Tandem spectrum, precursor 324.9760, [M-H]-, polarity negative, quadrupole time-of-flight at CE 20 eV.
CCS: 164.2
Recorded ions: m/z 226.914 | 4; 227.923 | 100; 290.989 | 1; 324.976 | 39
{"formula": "C11H11BrN4OS", "fragments": "227.923 C6H3BrN3S-", "rdbe": "8", "groups": "lactam, thioether, pyridine, imidazole, aryl bromide", "smiles": "CN1CCC(Sc2nc3cc(Br)cnc3[nH]2)C1=O", "name": "3-({6-bromo-3H-imidazo[4,5-b]pyridin-2-yl}sulfanyl)-1-methylpyrrolidin-2-one"}
